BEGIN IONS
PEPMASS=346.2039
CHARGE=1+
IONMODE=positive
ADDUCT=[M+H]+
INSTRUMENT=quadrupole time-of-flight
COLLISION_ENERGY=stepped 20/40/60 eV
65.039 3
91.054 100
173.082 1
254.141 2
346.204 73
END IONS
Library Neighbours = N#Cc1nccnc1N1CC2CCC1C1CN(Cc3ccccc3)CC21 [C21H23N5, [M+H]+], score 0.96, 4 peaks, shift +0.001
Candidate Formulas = C21H23N5 (+3.7 ppm), C13H24F5N5 (+4.2 ppm), C12H26F3N5O3 (-6.2 ppm); 26 CHNOPSFCl formulas within 10 ppm
Formula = C21H23N5
Rdbe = 13
Smiles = N#Cc1cncc(N2CC3CCC2C2CN(Cc4ccccc4)CC32)n1
